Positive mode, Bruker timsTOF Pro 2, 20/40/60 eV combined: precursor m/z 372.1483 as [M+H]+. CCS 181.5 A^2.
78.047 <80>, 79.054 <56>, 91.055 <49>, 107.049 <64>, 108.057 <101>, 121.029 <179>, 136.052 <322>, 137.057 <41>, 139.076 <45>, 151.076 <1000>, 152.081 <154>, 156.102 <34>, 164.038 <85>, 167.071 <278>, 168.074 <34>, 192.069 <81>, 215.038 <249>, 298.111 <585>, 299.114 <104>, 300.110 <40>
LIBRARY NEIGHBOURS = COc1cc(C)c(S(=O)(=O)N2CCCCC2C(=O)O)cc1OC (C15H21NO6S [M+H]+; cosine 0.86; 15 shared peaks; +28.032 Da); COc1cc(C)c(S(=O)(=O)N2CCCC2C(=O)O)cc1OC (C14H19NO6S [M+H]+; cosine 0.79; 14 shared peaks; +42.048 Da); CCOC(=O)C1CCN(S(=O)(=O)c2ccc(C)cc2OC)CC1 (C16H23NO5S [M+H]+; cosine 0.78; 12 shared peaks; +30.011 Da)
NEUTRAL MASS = 371.1403
CANDIDATE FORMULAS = C17H25NO6S (+2.1 ppm), C12H23F2N5O4S (-7.7 ppm), C13H21N7O4S (+9.3 ppm); 78 CHNOPSFCl formulas within 10 ppm
FORMULA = C17H25NO6S
RDBE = 6
GROUPS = ester, methoxy, sulfonamide, benzene ring, piperidine
SMILES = CCOC(=O)C1CCCCN1S(=O)(=O)c1cc(OC)c(OC)cc1C
NAME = ethyl 1-(4,5-dimethoxy-2-methylbenzenesulfonyl)piperidine-2-carboxylate
